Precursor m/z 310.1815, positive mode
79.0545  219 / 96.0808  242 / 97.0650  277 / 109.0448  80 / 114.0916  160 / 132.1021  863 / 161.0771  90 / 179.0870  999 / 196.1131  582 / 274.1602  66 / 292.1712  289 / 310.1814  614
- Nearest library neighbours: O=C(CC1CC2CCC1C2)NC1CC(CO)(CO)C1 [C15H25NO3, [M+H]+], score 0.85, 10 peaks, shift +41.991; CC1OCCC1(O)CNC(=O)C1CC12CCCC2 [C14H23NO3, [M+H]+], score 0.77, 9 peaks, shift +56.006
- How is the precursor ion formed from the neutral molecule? [M+H]+
- Theoretical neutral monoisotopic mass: 309.1740
- Candidate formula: C17H24FNO3
- Major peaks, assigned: 292.1712 C17H23FNO2+; 196.1131 C11H15FNO+; 179.0870 C11H12FO+; 132.1021 C6H14NO2+; 114.0916 C6H12NO+; 97.0650 C6H9O+; 96.0808 C6H10N+; 79.0545 C6H7+
- What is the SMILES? CC(CC(=O)NC1CC(CO)(CO)C1)Cc1cccc(F)c1
- Identify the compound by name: N-[3,3-bis(hydroxymethyl)cyclobutyl]-4-(3-fluorophenyl)-3-methylbutanamide
- Instrument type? Bruker timsTOF Pro 2
- Which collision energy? 20 eV
- Collision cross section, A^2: 170.7
